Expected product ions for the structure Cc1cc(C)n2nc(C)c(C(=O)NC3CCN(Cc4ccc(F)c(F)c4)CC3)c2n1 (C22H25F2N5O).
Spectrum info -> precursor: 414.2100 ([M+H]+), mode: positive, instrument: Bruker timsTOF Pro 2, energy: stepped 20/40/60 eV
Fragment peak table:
(127.036, 8);(133.077, 5);(160.087, 4);(187.098, 2);(188.083, 100);(210.109, 2);(414.211, 36)
